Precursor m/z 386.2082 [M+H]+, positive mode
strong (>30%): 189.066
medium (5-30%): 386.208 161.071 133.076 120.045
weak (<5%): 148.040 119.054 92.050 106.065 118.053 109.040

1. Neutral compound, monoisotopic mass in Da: 385.2002
2. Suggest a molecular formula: C21H27N3O4
3. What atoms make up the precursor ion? C21H28N3O4+
4. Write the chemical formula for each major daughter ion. 189.066 C10H9N2O2+, 161.071 C9H9N2O+, 133.076 C8H9N2+
5. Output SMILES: Cc1ccc(-c2nn(C)cc2C(=O)N2CCC3CC(CC(=O)O)CCC3C2)o1
6. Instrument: Bruker timsTOF Pro 2
7. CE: 20/40/60 eV combined
8. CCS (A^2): 198.2
